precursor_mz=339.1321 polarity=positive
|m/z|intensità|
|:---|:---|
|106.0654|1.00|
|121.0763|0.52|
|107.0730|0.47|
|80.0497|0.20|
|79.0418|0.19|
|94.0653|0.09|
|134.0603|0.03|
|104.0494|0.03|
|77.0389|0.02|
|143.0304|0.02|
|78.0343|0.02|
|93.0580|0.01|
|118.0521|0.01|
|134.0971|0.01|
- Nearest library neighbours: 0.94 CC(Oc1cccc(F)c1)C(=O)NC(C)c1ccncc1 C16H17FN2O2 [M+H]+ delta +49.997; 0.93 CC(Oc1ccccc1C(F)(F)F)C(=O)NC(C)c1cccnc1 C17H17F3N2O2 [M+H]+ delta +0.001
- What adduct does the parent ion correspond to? [M+H]+
- Elemental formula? C17H17F3N2O2
- Anything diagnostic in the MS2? 77.0389 = phenyl
- Detected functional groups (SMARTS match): amide; benzene ring; pyridine; trifluoromethyl
- Translate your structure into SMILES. CC(Oc1ccccc1C(F)(F)F)C(=O)NC(C)c1ccncc1
- Instrument: Bruker timsTOF Pro 2
- Collision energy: 60 eV
- CCS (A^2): 177.8
